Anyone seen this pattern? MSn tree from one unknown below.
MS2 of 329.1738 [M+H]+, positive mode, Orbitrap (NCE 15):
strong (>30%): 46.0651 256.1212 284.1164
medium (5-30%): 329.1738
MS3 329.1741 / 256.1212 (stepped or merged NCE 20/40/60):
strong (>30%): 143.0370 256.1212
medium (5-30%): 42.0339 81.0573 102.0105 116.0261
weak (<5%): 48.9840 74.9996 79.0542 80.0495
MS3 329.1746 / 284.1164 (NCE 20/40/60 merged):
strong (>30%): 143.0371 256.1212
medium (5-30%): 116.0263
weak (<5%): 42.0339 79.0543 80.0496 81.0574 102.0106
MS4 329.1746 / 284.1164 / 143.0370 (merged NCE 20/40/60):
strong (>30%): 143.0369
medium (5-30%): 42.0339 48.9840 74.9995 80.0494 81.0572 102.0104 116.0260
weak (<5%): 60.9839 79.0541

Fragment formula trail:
C15H26ClN4O2+, minus C3H7NO gives C12H19ClN3O+
C15H26ClN4O2+, minus C2H7N gives C13H19ClN3O2+, minus C7H11NO2 gives C6H8ClN2+
{"formula": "C15H25ClN4O2", "smiles": "C(C(C)C)C(NC(=O)Cn1nc(C)c(Cl)c1C)C(=O)N(C)C"}
